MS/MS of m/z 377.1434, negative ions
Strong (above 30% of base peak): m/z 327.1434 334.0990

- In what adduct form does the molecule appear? [M-H]-
- Formulas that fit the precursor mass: C18H20F2N4O3 (+0.9 ppm), C9H28ClN8O2PS (+6.5 ppm), C13H26F4N4S2 (-7.5 ppm); 106 CHNOPSFCl formulas within 10 ppm
- Elemental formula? C18H20F2N4O3
- To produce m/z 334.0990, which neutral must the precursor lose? C2H5N
- Which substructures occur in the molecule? amide, benzene ring, pyrrolidine, pyrazole
- Proposed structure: Cn1nccc1CNC(=O)C1CCCN1C(=O)c1ccccc1OC(F)F
- Which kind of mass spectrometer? Bruker timsTOF Pro 2
- CE: 20 eV
- CCS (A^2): 195.3
